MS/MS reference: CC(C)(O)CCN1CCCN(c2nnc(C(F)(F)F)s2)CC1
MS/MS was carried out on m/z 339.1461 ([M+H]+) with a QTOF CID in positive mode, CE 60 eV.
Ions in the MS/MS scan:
pic 222.031 / 100 = C7H7F3N3S+
pic 182.001 / 52 = C4H3F3N3S+
pic 210.031 / 26 = C6H7F3N3S+
pic 208.016 / 13 = C6H5F3N3S+
pic 152.974 / 10 = C3F3N2S+
pic 123.017 / 7
pic 196.016 / 7 = C5H5F3N3S+
pic 236.047 / 7 = C8H9F3N3S+
CCS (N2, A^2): 167.2
